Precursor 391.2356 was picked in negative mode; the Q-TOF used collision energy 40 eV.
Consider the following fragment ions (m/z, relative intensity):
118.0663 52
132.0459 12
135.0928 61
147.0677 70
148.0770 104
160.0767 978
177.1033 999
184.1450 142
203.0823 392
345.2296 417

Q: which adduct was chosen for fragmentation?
[M+HCOO]-
Best-fit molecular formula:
C19H30N4O2
Elucidated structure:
C(Cc1ccc(NC(C)=O)cc1)NC(=O)NC1CCN(CCC)CC1
